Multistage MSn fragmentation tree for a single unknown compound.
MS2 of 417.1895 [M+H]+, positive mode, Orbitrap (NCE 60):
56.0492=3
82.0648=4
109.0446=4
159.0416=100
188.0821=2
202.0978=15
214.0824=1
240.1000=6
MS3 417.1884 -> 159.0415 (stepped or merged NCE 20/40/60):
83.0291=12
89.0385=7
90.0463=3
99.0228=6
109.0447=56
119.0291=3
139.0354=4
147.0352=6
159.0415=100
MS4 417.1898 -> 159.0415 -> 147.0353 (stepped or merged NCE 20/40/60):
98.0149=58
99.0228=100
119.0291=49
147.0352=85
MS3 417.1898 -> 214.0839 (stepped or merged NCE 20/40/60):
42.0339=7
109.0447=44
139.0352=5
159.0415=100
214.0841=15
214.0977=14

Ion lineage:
C22H24F3N4O+ -(C14H18N4O)-> C8H6F3+
C22H24F3N4O+ -(C11H13N3O)-> C11H11F3N+
1. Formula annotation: C22H23F3N4O
2. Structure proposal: C(c1cccc(C(F)(F)F)c1)N1CCC(c2nn(C)c(=O)n2-c2ccccc2)CC1
